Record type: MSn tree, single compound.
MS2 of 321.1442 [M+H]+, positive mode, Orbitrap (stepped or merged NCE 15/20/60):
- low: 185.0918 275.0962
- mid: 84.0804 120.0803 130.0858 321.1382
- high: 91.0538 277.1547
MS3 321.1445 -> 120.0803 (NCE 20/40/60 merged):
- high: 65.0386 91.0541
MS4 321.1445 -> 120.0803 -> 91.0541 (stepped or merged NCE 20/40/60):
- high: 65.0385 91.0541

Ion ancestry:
C16H21N2O5+ -(C8H11NO5)-> C8H10N+ -(CH3N)-> C7H7+
Q: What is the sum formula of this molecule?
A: C16H20N2O5
Q: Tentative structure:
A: CC1(C(=O)O)CCCN1C(=O)CNC(=O)OCc1ccccc1
